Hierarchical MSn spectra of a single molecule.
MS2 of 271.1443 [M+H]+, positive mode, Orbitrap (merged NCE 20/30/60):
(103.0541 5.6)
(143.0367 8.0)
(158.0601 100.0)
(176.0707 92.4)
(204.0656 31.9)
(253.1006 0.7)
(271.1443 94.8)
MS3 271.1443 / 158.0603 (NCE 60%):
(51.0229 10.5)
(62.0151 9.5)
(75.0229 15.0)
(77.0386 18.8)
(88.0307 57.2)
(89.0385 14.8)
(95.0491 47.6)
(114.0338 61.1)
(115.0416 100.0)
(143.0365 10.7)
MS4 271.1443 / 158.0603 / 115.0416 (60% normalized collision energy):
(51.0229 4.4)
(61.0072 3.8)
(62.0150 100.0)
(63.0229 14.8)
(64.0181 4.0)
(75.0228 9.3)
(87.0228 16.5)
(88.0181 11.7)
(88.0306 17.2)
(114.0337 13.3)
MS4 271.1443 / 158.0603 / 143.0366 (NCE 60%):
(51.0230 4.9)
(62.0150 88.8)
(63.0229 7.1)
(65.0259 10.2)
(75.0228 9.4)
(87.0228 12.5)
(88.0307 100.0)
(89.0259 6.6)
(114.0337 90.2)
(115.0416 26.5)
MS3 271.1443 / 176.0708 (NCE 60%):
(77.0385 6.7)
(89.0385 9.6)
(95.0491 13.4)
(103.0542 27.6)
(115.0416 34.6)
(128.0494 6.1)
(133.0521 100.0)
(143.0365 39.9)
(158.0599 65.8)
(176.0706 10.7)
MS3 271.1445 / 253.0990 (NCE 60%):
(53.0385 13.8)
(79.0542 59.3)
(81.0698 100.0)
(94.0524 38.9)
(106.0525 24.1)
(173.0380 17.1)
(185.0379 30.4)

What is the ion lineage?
C16H19N2O2+, minus C6H11NO gives C10H8NO+, minus C2H3O gives C8H5N+
C16H19N2O2+, minus C6H11NO gives C10H8NO+, minus CH3 gives C9H5NO+
C16H19N2O2+, minus CH6 gives C15H13N2O2+
Q: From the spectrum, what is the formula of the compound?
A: C16H18N2O2
Q: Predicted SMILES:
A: COc1ccc2nc(C(=O)N3CCCCC3)ccc2c1
